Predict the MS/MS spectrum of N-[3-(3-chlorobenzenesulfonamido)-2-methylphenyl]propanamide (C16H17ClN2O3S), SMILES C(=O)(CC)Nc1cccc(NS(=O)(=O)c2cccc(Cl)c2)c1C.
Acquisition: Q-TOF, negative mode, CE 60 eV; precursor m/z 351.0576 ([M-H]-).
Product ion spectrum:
30-100%: 111.001 / 121.078 / 147.056 / 159.093 / 174.962 | 5-30%: 126.996 / 177.104 | 0-5%: 144.069 / 189.971 / 193.077
Ion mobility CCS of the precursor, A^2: 179.8
